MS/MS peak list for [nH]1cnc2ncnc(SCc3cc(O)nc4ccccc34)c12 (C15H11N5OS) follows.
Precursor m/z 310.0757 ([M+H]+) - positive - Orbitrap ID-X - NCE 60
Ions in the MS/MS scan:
short (0-5%): 79.0210, 91.0539, 103.0540, 121.0506 [C5H5N4+], 123.0238, 133.0645, 141.0571 [C10H7N+], 221.0824, 222.0660, 234.0898, 249.1013
medium (5-30%): 134.0584, 152.0150 [C5H4N4S+], 158.0598 [C10H8NO+], 159.0677 [C10H9NO+], 231.0665, 248.0932, 258.0775
tall (30-100%): 130.0649 [C9H8N+], 276.0881
